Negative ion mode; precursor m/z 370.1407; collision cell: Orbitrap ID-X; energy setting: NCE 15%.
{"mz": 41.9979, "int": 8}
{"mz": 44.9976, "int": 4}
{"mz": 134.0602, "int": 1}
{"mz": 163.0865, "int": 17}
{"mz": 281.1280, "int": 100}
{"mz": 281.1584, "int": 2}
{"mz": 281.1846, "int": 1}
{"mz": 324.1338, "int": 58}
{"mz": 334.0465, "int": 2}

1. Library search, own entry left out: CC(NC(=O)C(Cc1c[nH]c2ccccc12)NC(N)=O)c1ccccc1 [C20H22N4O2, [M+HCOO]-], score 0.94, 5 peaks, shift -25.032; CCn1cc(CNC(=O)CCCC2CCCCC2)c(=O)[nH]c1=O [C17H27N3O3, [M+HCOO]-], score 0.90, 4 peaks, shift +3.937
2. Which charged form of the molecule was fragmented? [M+HCOO]-
3. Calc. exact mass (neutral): 325.1426
4. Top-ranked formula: C18H19N3O3
5. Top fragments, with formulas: 324.1338 C18H18N3O3-, 41.9979 CNO-
6. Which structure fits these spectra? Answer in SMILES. CN(C)C(=O)c1cccc(NC(=O)NC2COc3ccccc32)c1
